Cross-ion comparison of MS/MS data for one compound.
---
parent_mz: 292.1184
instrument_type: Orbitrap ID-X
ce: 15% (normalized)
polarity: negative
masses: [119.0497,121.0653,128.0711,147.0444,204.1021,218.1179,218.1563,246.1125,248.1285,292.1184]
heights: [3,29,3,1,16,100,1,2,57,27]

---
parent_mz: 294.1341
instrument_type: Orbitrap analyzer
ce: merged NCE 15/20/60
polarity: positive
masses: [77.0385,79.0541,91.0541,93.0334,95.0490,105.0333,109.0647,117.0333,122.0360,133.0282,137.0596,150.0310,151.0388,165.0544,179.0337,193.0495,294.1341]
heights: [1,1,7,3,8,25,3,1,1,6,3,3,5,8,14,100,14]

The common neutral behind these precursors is 293.1257 from 292.1184 as [M-H]-, 293.1268 from 294.1341 as [M+H]+.
Molecular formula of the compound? C15H19NO5. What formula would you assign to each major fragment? from the [M-H]- precursor, 248.1285 C14H18NO3-, 218.1179 C13H16NO2-, 204.1021 C12H14NO2-, 128.0711 C6H10NO2-, 121.0653 C8H9O-. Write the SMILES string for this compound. COc1cc(C)c(C(=O)NCC2CCCO2)cc1C(=O)O. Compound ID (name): 2-methoxy-4-methyl-5-{[(oxolan-2-yl)methyl]carbamoyl}benzoic acid.
